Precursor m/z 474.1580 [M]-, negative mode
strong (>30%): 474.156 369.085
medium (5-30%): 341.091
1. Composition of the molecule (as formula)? C30H22N2O4
2. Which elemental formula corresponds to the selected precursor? C30H22N2O4-
3. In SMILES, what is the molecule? Cc1ccc(C)c(N2C(=O)c3ccc4c5c(ccc(c35)C2=O)C(=O)N(c2cc(C)ccc2C)C4=O)c1
4. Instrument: Orbitrap ID-X
5. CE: stepped or merged NCE 20/60
